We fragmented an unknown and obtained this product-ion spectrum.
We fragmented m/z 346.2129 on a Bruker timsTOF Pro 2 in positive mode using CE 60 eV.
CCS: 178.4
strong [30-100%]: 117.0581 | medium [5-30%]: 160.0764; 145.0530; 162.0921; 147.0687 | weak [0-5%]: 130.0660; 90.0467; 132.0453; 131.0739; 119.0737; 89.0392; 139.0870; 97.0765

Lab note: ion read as [M+H]+, so M = 346.2129 - 1.0073 = 345.2056 Da.
26 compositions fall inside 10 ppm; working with C19H27N3O3 (+1.1 ppm; RDBE 8).
So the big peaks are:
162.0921 C10H12NO+, loss of C9H16N2O2
160.0764 C10H10NO+, loss of C9H18N2O2
147.0687 C9H9NO+, loss of C10H19N2O2
145.0530 C9H7NO+, loss of C10H21N2O2
117.0581 C8H7N+, loss of C11H21N2O3
Substructures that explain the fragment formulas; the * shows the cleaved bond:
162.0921 *Cn1ccc2cc(OC)ccc21
160.0764 *Cn1ccc2cc(OC)ccc21
147.0687 *n1ccc2cc(OC)ccc21
145.0530 *n1ccc2cc(OC)ccc21
Formula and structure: C19H27N3O3; c1cc2c(ccn2CC(=O)N2CCN(CC(O)CC)CC2)cc1OC
Isomers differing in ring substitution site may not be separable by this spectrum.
